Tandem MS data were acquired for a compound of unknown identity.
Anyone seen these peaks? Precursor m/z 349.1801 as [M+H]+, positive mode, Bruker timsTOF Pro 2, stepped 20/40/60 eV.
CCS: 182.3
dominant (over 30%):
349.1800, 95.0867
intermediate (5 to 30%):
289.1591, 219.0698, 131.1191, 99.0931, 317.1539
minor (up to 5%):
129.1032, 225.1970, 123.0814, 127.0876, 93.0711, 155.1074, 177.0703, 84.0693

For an [M+H]+ ion, the uncharged species has mass 349.1801 - 1.0073 = 348.1728 Da.
51 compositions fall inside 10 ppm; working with C15H28N2O5S (+2.7 ppm; RDBE 3).
Fragments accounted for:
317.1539 C14H25N2O4S+, loss of methanol (CH4O)
289.1591 C13H25N2O3S+, loss of C2H4O2
219.0698 C9H15O4S+, loss of C6H14N2O
131.1191 C6H15N2O+, loss of C9H14O4S
129.1032 C6H13N2O+, loss of C9H16O4S
99.0931 C5H11N2+, loss of C10H18O5S
95.0867 C7H11+, loss of C8H18N2O5S
These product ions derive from COC(=O)C1(CS(=O)(=O)N2CCN(CCO)CC2)CCCCC1, molecular formula C15H28N2O5S.
